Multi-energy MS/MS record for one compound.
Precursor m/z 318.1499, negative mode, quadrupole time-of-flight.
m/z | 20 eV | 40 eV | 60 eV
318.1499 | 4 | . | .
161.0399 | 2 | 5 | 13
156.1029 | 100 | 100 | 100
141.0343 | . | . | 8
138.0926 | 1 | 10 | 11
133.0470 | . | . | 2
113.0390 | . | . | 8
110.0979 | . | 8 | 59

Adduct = [M-H]-
Fragments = 156.1029 C8H14NO2-; 138.0926 C8H12NO-; 110.0979 C7H12N-
Formula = C18H22FNO3
Smiles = O=C(O)CCC1CCCCN1C(=O)CC=Cc1ccc(F)cc1
